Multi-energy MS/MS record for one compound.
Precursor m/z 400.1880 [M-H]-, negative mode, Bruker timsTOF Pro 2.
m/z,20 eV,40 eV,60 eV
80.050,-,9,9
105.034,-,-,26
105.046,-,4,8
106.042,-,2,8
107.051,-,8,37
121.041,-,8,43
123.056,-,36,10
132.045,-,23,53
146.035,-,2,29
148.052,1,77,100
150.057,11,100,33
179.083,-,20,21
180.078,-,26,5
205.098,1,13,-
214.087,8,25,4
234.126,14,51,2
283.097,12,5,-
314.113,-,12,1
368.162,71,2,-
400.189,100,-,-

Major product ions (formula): 368.162 C20H22N3O4-; 234.126 C12H16N3O2-; 214.087 C13H12NO2-; 205.098 C11H13N2O2-; 180.078 C8H10N3O2-; 179.083 C9H11N2O2-; 150.057 C8H8NO2-; 132.045 C8H6NO-. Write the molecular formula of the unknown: C21H27N3O5. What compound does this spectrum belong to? 2-{4-methoxy-4-[3-(oxan-4-yl)-1,2,4-oxadiazol-5-yl]piperidine-1-carbonyl}-4-methylphenol. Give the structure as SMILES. c1(C2CCOCC2)noc(C2(OC)CCN(C(=O)c3cc(C)ccc3O)CC2)n1.
